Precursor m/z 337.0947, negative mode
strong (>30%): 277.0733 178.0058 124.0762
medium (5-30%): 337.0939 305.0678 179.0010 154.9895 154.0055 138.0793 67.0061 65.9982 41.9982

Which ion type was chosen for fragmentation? [M-H]-
Which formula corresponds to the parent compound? C16H19ClN2O4
Major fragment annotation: 277.0733 C14H14ClN2O2-; 178.0058 C9H5ClNO-; 124.0762 C7H10NO-
Suggested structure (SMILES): COC(=O)C1=NN(C(=O)c2cccc(Cl)c2)C(O)(C(C)(C)C)C1
Instrument: Orbitrap ID-X, MSn scans merged into one pseudo-MS2
CE: stepped or merged NCE 20/30/40/60
